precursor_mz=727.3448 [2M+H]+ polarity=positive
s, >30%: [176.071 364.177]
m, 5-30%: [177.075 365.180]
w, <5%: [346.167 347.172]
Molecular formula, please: C20H21N5O2. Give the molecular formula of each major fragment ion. 364.177 C20H22N5O2+; 346.167 C20H20N5O+; 176.071 C10H10NO2+. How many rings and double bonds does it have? 13. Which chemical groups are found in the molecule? amide; benzene ring. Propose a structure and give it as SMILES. CCc1n[nH]c(-c2ccccc2NC(=O)c2ccc(CNC(C)=O)cc2)n1. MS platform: Bruker timsTOF Pro 2. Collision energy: 40 eV. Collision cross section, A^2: 251.4.
